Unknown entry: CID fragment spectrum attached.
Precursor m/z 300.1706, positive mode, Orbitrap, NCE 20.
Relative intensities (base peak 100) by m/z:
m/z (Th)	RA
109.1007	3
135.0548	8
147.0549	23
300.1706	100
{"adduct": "[M+H]+", "formula": "C17H21N3O2", "smiles": "CC1(C(=O)NCc2ccc3oc(N)nc3c2)CC2CCC1C2"}
